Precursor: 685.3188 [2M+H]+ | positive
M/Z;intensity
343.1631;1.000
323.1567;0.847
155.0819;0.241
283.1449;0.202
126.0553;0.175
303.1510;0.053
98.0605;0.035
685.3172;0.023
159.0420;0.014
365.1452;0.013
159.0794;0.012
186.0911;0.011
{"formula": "C17H21F3N2O2", "precursor_ion": "C34H43F6N4O4+", "fragments": "343.1631 C17H22F3N2O2+; 323.1567 C17H21F2N2O2+; 155.0819 C7H11N2O2+; 126.0553 C6H8NO2+; 98.0605 C5H8NO+", "smiles": "CC(C)(CNC(=O)C1CCNC(=O)C1)c1ccc(C(F)(F)F)cc1", "instrument": "Bruker timsTOF Pro 2", "collision_energy": "20/40/60 eV combined", "ccs": "244.6"}
